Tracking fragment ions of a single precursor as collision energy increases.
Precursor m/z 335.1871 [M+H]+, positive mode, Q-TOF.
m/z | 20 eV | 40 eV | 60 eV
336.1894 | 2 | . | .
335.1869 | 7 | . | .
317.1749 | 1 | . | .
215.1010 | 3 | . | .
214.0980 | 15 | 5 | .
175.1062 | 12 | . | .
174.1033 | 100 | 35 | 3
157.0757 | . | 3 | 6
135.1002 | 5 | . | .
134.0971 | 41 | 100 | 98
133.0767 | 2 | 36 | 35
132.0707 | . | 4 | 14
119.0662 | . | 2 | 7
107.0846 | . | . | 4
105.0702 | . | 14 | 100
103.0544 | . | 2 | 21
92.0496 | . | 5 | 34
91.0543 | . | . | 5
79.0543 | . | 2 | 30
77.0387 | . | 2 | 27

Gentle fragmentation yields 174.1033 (C10H12N3+) as the main ion, while stronger fragmentation makes 105.0702 (C8H9+) the main ion.
What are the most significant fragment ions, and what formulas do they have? 214.0980 C12H12N3O+; 174.1033 C10H12N3+; 134.0971 C9H12N+; 133.0767 C8H9N2+; 105.0702 C8H9+; 103.0544 C8H7+; 92.0496 C6H6N+; 79.0543 C6H7+. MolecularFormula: C20H22N4O. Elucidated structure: Cc1cccc(C)c1NCC(=O)Nc1ccccc1-n1nccc1C.
